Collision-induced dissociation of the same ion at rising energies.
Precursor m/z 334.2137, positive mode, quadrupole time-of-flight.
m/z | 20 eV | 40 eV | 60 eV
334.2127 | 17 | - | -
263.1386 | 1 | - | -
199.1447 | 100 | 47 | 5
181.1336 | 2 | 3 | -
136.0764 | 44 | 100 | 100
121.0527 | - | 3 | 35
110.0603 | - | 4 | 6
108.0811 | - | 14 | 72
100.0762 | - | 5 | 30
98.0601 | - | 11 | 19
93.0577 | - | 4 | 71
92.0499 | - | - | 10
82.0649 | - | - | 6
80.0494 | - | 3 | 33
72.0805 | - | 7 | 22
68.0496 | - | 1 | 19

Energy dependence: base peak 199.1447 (C10H19N2O2+) at low CE -> 136.0764 (C8H10NO+) at high CE.
{"adduct": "[M+H]+", "fragments": "199.1447 C10H19N2O2+; 136.0764 C8H10NO+; 121.0527 C7H7NO+; 108.0811 C7H10N+; 100.0762 C5H10NO+; 98.0601 C5H8NO+; 93.0577 C6H7N+; 80.0494 C5H6N+", "formula": "C18H27N3O3", "smiles": "C1CCN(C(=O)C2(O)CCCN(C(=O)c3cc[nH]c3C(C)C)C2)C1"}
